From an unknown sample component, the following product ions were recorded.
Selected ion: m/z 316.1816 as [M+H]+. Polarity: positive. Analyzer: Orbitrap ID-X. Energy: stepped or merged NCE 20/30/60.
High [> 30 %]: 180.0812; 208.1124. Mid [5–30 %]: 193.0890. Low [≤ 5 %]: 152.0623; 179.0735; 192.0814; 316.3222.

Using [M+H]+, the arithmetic 316.1816 - 1.0073 gives 315.1743 Da for M.
For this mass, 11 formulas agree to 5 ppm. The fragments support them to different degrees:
C18H22FN3O -1.2 ppm, 98%
C21H21N3 +2.5 ppm, 100%
C11H19F2N9 +3.7 ppm, 100%
Fragment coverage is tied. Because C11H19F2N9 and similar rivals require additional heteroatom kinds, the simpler C21H21N3 is chosen (+2.5 ppm; RDBE 13).
How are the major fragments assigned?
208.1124 C15H14N+, loss of C6H8N2
193.0890 C14H11N+, loss of C7H11N2
180.0812 C13H10N+, loss of C8H12N2
179.0735 C13H9N+, loss of C8H13N2
Rough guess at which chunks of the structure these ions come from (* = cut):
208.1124 *Cc1ccc2c(c1)c1ccccc1n2CC
193.0890 *c1ccc2c(c1)c1ccccc1n2CC
Ontology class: Carbazoles
The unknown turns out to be cmp-5; its formula is C21H21N3 and its SMILES is CCn1c2ccccc2c2cc(CNCc3ccccn3)ccc21.
